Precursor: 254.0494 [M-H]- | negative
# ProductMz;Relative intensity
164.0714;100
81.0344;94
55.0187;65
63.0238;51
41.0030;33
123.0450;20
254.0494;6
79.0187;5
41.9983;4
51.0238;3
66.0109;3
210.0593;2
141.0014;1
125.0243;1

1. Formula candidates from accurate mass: C11H13NO4S (+0.6 ppm), C10H11FN3O2P (-2.4 ppm), C12H9N5S (-4.7 ppm), C8H11F2NO6 (+4.8 ppm); 12 CHNOPSFCl formulas within 5 ppm
2. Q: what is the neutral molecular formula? C11H13NO4S
3. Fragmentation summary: 164.0714 C9H10NO2-, 81.0344 C5H5O-, 79.0187 C5H3O-, 63.0238 C5H3-, 55.0187 C3H3O-, 51.0238 C4H3-, 41.9983 CNO-, 41.0030 C2HO-
4. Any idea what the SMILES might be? Cc1ccoc1C(=O)NC1(C(=O)O)CCSC1
5. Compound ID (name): 3-(3-Methylfuran-2-carboxamido)tetrahydrothiophene-3-carboxylic acid
6. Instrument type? Orbitrap ID-X, MSn scans merged into one pseudo-MS2
7. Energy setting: stepped or merged NCE 20/30/40/60
